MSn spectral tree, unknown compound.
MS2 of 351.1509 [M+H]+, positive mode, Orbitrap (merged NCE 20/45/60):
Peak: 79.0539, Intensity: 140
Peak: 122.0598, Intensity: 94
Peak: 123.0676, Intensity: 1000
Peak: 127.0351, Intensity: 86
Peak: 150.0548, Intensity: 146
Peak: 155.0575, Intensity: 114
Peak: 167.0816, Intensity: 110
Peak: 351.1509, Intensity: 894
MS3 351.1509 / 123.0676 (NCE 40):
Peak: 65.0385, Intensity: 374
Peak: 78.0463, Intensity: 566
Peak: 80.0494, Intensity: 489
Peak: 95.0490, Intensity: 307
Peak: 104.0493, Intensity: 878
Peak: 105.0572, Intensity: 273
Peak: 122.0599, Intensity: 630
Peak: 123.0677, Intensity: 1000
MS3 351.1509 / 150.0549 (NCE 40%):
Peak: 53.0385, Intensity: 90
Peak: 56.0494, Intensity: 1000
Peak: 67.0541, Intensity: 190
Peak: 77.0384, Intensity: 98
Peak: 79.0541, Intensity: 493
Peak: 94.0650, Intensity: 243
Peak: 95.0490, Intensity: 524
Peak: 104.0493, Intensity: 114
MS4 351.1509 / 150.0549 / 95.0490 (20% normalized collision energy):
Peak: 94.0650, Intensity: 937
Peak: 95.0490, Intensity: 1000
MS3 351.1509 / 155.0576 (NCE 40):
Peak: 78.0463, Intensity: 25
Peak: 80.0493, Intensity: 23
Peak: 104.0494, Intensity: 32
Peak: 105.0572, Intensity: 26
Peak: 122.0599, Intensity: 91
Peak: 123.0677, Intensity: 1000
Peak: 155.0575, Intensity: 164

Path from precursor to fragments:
C18H21F2N2O3+, minus C11H12F2NO2 gives C7H9NO+
C18H21F2N2O3+, minus C10H13F2NO gives C8H8NO2+, minus C2HNO gives C6H7O+
Question: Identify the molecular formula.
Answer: C18H20F2N2O3
Question: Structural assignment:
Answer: CCc1cc(C(=O)NC(CC)C(O)c2c(F)cccc2F)cc(=O)[nH]1
